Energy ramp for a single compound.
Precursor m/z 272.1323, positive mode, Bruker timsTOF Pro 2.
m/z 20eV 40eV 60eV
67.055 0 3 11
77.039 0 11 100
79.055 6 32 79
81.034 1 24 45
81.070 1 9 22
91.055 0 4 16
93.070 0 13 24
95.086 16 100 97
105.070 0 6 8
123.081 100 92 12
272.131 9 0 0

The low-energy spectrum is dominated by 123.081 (C8H11O+), the high-energy spectrum by 77.039 (C6H5+).
adduct	[M+H]+
fragments	123.081 C8H11O+; 95.086 C7H11+; 93.070 C7H9+; 91.055 C7H7+; 81.070 C6H9+; 81.034 C5H5O+; 79.055 C6H7+; 77.039 C6H5+
formula	C13H21NO3S
smiles	O=C(NC1CCCS(=O)(=O)C1)C1C2CCCCC21
